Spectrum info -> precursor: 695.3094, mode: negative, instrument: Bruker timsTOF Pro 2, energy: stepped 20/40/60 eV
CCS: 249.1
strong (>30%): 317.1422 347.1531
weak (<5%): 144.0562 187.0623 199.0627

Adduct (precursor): [2M-H]-. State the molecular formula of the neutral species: C20H20N4O2. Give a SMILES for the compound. O=C(c1ccc(-c2ncn[nH]2)cc1)N1CCC(CO)(c2ccccc2)C1. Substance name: {3-phenyl-1-[4-(1H-1,2,4-triazol-5-yl)benzoyl]pyrrolidin-3-yl}methanol.
